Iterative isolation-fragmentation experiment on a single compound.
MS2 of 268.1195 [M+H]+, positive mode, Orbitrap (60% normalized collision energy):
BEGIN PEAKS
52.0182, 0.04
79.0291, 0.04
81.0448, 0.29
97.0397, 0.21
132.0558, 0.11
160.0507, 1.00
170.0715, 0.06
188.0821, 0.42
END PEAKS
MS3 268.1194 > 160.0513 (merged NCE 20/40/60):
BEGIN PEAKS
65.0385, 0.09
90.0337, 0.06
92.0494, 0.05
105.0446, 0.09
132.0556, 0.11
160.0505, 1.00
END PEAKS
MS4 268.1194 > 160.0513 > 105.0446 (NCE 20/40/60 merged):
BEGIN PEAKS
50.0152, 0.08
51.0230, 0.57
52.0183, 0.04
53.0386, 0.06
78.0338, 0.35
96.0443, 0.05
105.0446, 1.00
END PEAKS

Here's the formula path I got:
C14H14N5O+ -(C6H8N2)-> C8H6N3O+ -(C2HNO)-> C6H5N2+
What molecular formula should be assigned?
C14H13N5O
Structure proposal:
CCn1c(NC(=O)c2cnccn2)nc2ccccc21
